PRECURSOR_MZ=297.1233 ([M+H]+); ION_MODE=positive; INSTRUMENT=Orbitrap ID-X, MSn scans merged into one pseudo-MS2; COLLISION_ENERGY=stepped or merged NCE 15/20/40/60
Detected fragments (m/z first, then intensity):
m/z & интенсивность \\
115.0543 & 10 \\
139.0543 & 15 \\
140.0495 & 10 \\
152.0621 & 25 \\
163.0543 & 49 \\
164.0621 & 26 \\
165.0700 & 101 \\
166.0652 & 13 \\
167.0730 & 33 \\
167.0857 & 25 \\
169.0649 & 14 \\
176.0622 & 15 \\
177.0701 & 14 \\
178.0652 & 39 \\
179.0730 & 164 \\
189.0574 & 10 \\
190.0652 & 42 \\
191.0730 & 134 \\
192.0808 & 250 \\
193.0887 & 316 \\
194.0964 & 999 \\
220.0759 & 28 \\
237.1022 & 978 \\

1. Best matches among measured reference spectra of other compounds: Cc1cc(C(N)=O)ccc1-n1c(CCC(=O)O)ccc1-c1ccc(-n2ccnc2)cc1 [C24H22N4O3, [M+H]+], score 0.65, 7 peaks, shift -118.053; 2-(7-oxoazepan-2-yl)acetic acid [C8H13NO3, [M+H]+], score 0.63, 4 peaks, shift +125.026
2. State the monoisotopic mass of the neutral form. 296.1161
3. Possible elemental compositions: C17H16N2O3 (-0.2 ppm), C9H17F5N2O3 (+0.3 ppm), C10H16N8OS (-2.5 ppm), C11H22Cl2N4O (-3.5 ppm); 18 CHNOPSFCl formulas within 5 ppm
4. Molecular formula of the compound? C17H16N2O3
5. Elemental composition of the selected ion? C17H17N2O3+
6. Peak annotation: 237.1022 C15H13N2O+; 194.0964 C14H12N+; 193.0887 C14H11N+
7. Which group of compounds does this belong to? Benzazepines / Dibenzazepines
8. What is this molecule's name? Eslicarbazepine acetate
9. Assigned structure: CC(=O)OC1Cc2ccccc2N(C(N)=O)c2ccccc21
